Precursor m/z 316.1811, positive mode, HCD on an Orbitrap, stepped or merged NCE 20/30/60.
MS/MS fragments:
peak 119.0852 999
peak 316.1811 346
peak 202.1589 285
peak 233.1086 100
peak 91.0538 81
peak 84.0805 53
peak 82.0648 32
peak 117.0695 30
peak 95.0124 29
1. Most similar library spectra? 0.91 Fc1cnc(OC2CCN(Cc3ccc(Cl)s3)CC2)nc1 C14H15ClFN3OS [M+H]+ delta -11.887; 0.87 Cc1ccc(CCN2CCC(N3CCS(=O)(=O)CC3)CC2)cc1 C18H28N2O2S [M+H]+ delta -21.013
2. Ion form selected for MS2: [M+H]+
3. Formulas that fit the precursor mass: C10H26FN5O3S (-0.7 ppm), C18H22FN3O (-2.8 ppm), C12H27ClFN3O3 (+4.2 ppm); 12 CHNOPSFCl formulas within 5 ppm
4. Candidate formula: C18H22FN3O
5. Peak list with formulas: 202.1589 C14H20N+, 119.0852 C9H11+, 91.0538 C7H7+
6. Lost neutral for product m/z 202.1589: C4H3FN2O
7. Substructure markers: 91.0538 = benzyl/tropylium; 84.0805 = tetrahydropyridinium (piperidine type)
8. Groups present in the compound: tertiary amine; benzene ring; piperidine; pyrimidine; aryl fluoride
9. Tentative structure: O(c1ncc(F)cn1)C1CCN(Cc2cc(C)ccc2C)CC1
